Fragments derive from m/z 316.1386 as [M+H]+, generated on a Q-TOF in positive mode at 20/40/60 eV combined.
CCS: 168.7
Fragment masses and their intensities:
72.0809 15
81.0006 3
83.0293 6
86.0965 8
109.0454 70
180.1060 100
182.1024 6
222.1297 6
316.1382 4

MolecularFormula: C15H22FNO3S
Q: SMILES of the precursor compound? CCN(C(=O)Cc1cccc(F)c1)C(C)CS(=O)(=O)CC
Title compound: N-[1-(ethanesulfonyl)propan-2-yl]-N-ethyl-2-(3-fluorophenyl)acetamide
